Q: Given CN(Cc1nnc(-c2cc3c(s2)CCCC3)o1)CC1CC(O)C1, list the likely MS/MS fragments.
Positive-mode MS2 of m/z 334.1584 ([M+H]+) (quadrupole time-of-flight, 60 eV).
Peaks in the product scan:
High, 30-100% at m/z 128.1075 [C7H14NO+]	165.0373.
Mid, 5-30% at m/z 67.0536 [C5H7+]	85.0660 [C5H9O+]	110.0963 [C7H12N+].
Low, 0-5% at m/z 72.0813 [C4H10N+]	108.0812 [C7H10N+]	115.0539	129.1041	138.0030.
Collision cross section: 187.7
